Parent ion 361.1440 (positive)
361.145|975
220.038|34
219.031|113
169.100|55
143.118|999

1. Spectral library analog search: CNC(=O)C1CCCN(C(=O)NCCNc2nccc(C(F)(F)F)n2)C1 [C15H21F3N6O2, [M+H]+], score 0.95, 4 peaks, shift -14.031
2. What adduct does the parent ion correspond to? [M+H]+
3. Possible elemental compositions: C10H19F3N6O5 (-0.5 ppm), C11H21ClN10S (+2.0 ppm), C13H21FN6O3S (-3.5 ppm), C18H21ClN4O2 (+3.9 ppm), C15H25Cl2F3N2 (+5.6 ppm); 89 CHNOPSFCl formulas within 10 ppm
4. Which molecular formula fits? C18H21ClN4O2
5. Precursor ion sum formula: C18H22ClN4O2+
6. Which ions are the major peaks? 143.118 C7H15N2O+
7. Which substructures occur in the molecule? amide, tertiary amine, benzene ring, morpholine, pyrrolidine, imidazole, aryl chloride
8. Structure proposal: Cc1[nH]c(-c2cccc(Cl)c2)nc1C(=O)N1CC2OCCN(C)C2C1
9. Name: 4-[(4aS,7aR)-4-methyl-octahydropyrrolo[3,4-b][1,4]oxazine-6-carbonyl]-2-(3-chlorophenyl)-5-methyl-1H-imidazole
10. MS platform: Bruker timsTOF Pro 2
11. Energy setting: 20 eV
12. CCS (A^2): 198.3
